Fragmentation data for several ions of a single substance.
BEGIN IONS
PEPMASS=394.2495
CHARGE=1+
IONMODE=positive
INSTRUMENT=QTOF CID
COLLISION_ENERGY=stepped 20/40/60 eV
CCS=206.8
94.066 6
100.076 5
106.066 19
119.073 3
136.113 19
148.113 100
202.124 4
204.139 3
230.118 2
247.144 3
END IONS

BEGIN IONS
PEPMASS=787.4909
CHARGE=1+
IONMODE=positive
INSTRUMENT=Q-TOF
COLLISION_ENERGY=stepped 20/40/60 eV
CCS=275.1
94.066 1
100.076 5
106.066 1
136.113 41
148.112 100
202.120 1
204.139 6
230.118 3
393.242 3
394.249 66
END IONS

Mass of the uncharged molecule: 393.2422 from 394.2495 as [M+H]+, 393.2418 from 787.4909 as [2M+H]+.
- Molecular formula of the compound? C24H31N3O2
- What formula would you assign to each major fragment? from the [2M+H]+ precursor, 394.249 C24H32N3O2+; 204.139 C13H18NO+; 148.112 C10H14N+; 136.113 C9H14N+; 100.076 C5H10NO+
- Deduced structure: N1(C(=O)NCc2ccc(NCCC)cc2)CCCC2OC(c3ccccc3)CC21
